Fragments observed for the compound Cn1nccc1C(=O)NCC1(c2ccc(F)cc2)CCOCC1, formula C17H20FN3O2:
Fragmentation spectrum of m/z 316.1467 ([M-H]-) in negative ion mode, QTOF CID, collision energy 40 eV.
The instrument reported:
81.0459 100 C4H5N2-
149.0773 19 C10H10F-
159.0612 16 C11H8F-
175.0572 13 C11H8FO-
177.0725 48 C11H10FO-
179.0878 37 C11H12FO-
191.0882 30 C12H12FO-
234.0942 16 C13H13FNO2-
